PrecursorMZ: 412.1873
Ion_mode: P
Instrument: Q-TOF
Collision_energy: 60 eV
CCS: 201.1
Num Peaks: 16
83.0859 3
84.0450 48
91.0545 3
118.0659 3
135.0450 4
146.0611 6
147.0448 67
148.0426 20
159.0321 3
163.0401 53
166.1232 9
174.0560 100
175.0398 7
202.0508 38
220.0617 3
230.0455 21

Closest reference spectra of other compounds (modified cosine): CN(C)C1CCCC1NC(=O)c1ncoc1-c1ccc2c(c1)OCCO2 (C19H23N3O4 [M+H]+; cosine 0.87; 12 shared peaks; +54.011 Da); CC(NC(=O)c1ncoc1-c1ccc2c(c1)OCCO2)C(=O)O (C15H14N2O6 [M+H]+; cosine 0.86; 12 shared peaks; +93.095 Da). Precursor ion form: [M+H]+. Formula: C22H25N3O5. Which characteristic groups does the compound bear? amide; lactam; benzene ring. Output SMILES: O=C(NC1CC(=O)N(C2CCCCC2)C1)c1ncoc1-c1ccc2c(c1)OCCO2.
